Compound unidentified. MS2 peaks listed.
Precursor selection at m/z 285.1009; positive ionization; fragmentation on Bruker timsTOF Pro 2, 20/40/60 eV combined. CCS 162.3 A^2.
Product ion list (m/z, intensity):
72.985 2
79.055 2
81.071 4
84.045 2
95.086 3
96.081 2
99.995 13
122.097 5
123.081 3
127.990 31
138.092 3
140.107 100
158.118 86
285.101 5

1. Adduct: [M+H]+
2. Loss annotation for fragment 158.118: C5H2ClNO
3. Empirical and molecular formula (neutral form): C13H17ClN2O3
4. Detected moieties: carboxylic acid; amide; piperidine; aryl chloride
5. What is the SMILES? O=C(O)CCC1CCCCN1C(=O)c1cc(Cl)c[nH]1
